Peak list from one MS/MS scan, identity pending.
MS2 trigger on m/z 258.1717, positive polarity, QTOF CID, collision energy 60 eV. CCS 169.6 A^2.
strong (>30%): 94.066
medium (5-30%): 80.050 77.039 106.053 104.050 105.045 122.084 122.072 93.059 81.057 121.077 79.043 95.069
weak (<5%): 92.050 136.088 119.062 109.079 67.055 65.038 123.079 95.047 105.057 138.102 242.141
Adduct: [M+H]+
Exact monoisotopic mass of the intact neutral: 257.1640
Which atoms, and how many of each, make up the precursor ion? C14H20N5+
Fragment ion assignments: 106.053 C6H6N2+; 105.045 C6H5N2+; 104.050 C7H6N+; 94.066 C6H8N+; 77.039 C6H5+
Which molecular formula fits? C14H19N5
Contained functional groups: aniline nitrogen; pyridine; pyrimidine
Proposed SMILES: Cc1cc(CNc2ccnc(C(C)C)n2)cc(N)n1
